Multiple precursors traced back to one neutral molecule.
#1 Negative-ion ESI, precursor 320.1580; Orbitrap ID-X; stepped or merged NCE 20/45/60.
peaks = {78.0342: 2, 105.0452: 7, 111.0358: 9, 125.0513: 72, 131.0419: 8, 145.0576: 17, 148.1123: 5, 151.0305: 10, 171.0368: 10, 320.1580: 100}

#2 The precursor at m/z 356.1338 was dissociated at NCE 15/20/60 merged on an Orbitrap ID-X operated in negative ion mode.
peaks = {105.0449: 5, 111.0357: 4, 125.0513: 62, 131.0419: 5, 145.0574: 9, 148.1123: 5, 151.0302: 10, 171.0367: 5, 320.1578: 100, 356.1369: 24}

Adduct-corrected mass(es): 321.1653 from 320.1580 as [M-H]-, 321.1644 from 356.1338 as [M+Cl]-.
Candidate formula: C17H21F2N3O. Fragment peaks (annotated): from the [M-H]- precursor, 145.0576 C6H7F2N2-, 131.0419 C5H5F2N2-, 125.0513 C6H6FN2-, 111.0358 C5H4FN2-, 105.0452 C6H5N2-. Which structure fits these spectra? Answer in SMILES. CCC(C)c1ccc(NC(=O)Cn2nc(C(F)F)cc2C)cc1.
